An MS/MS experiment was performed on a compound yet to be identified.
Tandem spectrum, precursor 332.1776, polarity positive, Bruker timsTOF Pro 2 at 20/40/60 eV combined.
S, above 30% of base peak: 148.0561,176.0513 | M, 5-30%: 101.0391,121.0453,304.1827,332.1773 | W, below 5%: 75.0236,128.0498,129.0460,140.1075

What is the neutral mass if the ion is [M+H]+? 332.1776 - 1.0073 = 331.1703 Da.
Within 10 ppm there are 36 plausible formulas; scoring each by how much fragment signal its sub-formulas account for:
C9H24F2N7O2P +1.8 ppm, 66%
C18H22FN3O2 +2.2 ppm, 100%
C8H20F3N9O2 +3.4 ppm, 87%
C13H25N5O3S +7.6 ppm, 80%
C18H22FN3O2 (+2.2 ppm, RDBE 9) gives the best fit to the product ions.
Fragment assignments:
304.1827 C17H23FN3O+, loss of carbon monoxide (CO)
176.0513 C10H7FNO+, loss of C8H16N2O
148.0561 C9H7FN+, loss of C9H16N2O2
121.0453 C8H6F+, loss of C10H17N3O2
Which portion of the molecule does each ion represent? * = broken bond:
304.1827 *NCCN(Cc1ccc(-c2ncco2)cc1F)C(*)(C)CCC
176.0513 *Cc1ccc(-c2ncco2)cc1F
So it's CCCC1(C)C(=O)NCCN1Cc1ccc(-c2ncco2)cc1F, which fits C18H22FN3O2.
